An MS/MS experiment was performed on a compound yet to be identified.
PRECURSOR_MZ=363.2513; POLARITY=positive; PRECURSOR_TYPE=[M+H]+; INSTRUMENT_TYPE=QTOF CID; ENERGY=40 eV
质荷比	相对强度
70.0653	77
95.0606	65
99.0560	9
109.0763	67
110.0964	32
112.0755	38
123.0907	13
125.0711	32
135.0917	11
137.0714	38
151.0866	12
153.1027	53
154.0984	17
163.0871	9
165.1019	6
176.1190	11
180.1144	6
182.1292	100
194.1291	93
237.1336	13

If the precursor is [M+H]+, then M = 363.2513 - 1.0073 = 362.2440 Da.
Formula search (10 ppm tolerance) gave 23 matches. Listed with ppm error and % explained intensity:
C15H31FN6O3 -0.4 ppm, 74%
C16H35N4O3P -1.8 ppm, 72%
C18H30N6O2 +2.8 ppm, 100%
C15H34N6O2S -6.5 ppm, 72%
The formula C18H30N6O2 best accounts for the observed fragments, at +2.8 ppm and RDBE 7.
Breaking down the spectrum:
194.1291 C10H16N3O+, loss of C8H15N3O
182.1292 C9H16N3O+, loss of C9H15N3O
153.1027 C8H13N2O+, loss of C10H18N4O
137.0714 C7H9N2O+, loss of C11H22N4O
109.0763 C6H9N2+, loss of C12H22N4O2
95.0606 C5H7N2+, loss of C13H24N4O2
70.0653 C4H8N+, loss of C14H23N5O2
Portions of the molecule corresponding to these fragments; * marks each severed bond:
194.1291 *CC1OCCN(C)C1c1cnn(C)c1
182.1292 *CNC(=O)NCC1CCN1C1CC1
153.1027 *C(=O)NCC1CCN1C1CC1
95.0606 *C(*)c1cnn(C)c1
Record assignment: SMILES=CN1CCOC(CNC(=O)NCC2CCN2C2CC2)C1c1cnn(C)c1; formula=C18H30N6O2
